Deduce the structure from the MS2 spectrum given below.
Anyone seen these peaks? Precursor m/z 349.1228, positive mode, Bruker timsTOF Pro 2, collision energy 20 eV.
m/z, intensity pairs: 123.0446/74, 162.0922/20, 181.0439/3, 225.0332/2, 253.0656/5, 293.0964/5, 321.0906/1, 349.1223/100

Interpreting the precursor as [M+H]+ gives M = 349.1228 - 1.0073, i.e. 348.1155 Da.
Elemental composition C17H20N2O4S (+3.3 ppm, RDBE 9), picked from 93 formulas within 10 ppm.
Formulas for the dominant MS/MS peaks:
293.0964 C14H17N2O3S+, loss of C3H4O
253.0656 C11H13N2O3S+, loss of C6H8O
162.0922 C10H12NO+, loss of C7H9NO3S
123.0446 C7H7O2+, loss of C10H14N2O2S
Top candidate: ethyl 2-(N-cyclopropyl-5-ethylfuran-2-amido)-4-methyl-1,3-thiazole-5-carboxylate, C17H20N2O4S, SMILES CCOC(=O)c1sc(N(C(=O)c2ccc(CC)o2)C2CC2)nc1C
